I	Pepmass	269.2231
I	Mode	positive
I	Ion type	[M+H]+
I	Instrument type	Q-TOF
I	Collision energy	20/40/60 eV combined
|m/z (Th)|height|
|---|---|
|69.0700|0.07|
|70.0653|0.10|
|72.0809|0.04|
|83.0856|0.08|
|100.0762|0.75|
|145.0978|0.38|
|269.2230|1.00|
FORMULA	C15H28N2O2
SMILES	CCCCC(NC(=O)C1CN(C)CCO1)C1CCC1
